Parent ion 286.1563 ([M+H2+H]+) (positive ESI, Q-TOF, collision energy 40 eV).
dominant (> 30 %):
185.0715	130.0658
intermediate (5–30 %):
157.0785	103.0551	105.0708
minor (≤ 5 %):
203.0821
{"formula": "C16H17N3O2", "smiles": "CC(c1ccccc1)N(C)Cc1nc(-c2ccoc2)no1", "name": "{[3-(furan-3-yl)-1,2,4-oxadiazol-5-yl]methyl}(methyl)(1-phenylethyl)amine"}
